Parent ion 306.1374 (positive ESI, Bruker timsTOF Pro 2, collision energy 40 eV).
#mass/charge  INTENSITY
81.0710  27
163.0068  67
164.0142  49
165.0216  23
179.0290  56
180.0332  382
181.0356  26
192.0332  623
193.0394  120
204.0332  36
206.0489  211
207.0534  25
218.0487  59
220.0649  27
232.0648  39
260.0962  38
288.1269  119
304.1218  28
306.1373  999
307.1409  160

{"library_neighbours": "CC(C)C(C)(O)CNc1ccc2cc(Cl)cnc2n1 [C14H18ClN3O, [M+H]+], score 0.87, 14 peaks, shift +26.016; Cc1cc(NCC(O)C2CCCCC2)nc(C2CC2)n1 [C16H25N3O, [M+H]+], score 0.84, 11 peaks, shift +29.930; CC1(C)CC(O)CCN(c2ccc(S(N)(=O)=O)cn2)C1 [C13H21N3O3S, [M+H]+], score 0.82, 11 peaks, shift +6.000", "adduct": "[M+H]+", "formula": "C16H20ClN3O", "neutral_losses": "H2O (water) to 288.1269", "groups": "alcohol; pyridine; aryl chloride", "smiles": "OCCC1CCCN(c2ccc3cc(Cl)cnc3n2)CC1"}
